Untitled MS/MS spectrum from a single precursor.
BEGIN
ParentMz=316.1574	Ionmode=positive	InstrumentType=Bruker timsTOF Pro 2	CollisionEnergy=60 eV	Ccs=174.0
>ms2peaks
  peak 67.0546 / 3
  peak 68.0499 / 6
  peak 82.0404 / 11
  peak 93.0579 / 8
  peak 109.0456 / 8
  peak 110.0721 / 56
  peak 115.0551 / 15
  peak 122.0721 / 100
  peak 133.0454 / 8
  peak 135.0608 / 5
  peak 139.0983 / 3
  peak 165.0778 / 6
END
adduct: [M+H]+
formula: C16H18FN5O
name: 3-[1-(2-fluorophenyl)cyclopropyl]-1-({5H,6H,7H-pyrrolo[2,1-c][1,2,4]triazol-3-yl}methyl)urea
smiles: O=C(NCc1nnc2n1CCC2)NC1(c2ccccc2F)CC1
